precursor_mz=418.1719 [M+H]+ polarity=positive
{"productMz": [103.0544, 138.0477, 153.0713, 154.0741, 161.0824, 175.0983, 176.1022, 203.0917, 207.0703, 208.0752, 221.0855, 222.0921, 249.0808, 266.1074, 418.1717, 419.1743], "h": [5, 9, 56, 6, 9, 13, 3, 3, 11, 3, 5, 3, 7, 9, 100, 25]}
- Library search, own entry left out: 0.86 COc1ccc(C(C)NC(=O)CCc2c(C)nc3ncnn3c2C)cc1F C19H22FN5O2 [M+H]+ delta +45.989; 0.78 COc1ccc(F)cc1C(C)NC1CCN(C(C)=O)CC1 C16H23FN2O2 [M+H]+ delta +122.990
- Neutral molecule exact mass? 417.1635
- Candidate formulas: C19H23N5O6 (-0.5 ppm), C15H19F4N9O (-0.6 ppm), C18H31Cl2F2NO3 (-0.7 ppm), C20H24FN5O2S (+2.8 ppm), C23H23N5OS (+5.5 ppm); 131 CHNOPSFCl formulas within 10 ppm
- What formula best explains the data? C20H24FN5O2S
- Fragment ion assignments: 266.1074 C11H16N5OS+, 207.0703 C9H11N4S+, 175.0983 C9H11N4+, 161.0824 C8H9N4+, 153.0713 C9H10FO+
- Proposed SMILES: COc1ccc(C(C)NC(=O)CCc2c(C)nc3nc(SC)nn3c2C)cc1F
- Instrument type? Bruker timsTOF Pro 2
- Energy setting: stepped 20/40/60 eV
- Collision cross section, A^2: 183.7
